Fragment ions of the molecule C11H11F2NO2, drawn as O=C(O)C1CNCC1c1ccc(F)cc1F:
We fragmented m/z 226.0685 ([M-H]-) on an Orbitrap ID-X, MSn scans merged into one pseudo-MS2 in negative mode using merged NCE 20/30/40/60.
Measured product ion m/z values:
- intense, > 30 %: 149.0406 177.0353
- moderate, 5–30 %: 101.0395 133.0456 135.0250 206.0617 226.0679
- faint, ≤ 5 %: 93.0143
